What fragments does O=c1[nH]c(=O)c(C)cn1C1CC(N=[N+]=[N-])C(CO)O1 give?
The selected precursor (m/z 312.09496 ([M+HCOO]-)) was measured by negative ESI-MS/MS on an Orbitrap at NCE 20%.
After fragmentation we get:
266.08829 0.693
223.07149 1.000
125.03471 0.034
44.99774 0.052
42.00935 0.116
41.99812 0.199
